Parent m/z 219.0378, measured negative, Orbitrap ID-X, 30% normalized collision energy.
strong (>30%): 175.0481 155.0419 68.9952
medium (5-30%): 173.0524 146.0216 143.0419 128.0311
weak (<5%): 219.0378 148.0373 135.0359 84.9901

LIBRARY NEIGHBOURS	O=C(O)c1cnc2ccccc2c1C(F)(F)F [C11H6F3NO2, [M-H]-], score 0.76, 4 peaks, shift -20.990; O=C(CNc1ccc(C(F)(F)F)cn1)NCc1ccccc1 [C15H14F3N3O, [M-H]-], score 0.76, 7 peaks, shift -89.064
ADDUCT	[M-H]-
NEUTRAL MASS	220.0460
CANDIDATE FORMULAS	C6H12N4OS2 (-0.8 ppm), C11H6F2N2O (+1.2 ppm), C13H10ClF (-2.0 ppm), C8H7F3N2O2 (-4.0 ppm)
FORMULA	C8H7F3N2O2
SMILES	O=C(O)CNc1ccc(C(F)(F)F)cn1
